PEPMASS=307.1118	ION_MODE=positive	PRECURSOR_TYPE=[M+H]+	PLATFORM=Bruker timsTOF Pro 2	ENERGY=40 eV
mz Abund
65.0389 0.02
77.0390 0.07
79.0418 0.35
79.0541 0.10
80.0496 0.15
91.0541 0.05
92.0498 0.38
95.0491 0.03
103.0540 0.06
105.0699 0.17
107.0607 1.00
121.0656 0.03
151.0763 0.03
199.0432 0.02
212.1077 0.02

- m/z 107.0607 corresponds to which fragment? C6H7N2+
- Neutral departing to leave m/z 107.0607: C9H12O3S
- Elemental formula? C15H18N2O3S
- Count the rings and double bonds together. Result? 8
- Structure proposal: CCc1ccc(OC)c(S(=O)(=O)NCc2cccnc2)c1
